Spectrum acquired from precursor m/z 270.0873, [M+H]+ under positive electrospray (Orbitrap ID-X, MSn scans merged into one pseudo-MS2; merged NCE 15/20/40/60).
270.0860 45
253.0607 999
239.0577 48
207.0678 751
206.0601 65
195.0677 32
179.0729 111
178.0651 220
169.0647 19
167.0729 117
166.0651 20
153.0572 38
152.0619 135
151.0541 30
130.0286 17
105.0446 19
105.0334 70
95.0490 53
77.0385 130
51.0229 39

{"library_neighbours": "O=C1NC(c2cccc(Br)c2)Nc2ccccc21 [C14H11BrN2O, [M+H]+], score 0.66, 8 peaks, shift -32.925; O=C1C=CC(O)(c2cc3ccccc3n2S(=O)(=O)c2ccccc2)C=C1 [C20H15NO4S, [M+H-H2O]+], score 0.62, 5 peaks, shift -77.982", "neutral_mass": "269.0800", "formula": "C14H11N3O3", "smiles": "O=C1NC(c2ccc([N+](=O)[O-])cc2)Nc2ccccc21", "name": "2-(4-nitrophenyl)-2,3-dihydroquinazolin-4(1h)-one"}
